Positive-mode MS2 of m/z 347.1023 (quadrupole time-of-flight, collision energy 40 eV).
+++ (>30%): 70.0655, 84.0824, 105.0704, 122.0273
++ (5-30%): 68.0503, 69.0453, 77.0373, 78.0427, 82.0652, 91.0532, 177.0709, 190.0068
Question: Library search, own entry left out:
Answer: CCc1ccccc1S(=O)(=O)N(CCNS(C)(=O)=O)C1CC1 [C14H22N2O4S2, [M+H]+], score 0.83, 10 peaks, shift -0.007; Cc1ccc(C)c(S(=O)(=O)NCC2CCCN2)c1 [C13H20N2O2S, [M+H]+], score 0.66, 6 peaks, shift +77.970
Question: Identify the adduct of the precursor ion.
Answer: [M+Na]+
Question: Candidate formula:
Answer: C13H19F3N2O2S
Question: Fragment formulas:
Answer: 122.0273 C3H8NO2S+; 105.0704 C8H9+; 70.0655 C4H8N+
Question: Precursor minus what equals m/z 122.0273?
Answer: C10H11F3NNa
Question: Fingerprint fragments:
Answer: 91.0532 = benzyl/tropylium
Question: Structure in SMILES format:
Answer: c1(CC(C)N(C)S(=O)(=O)NCC(F)(F)F)ccc(C)cc1
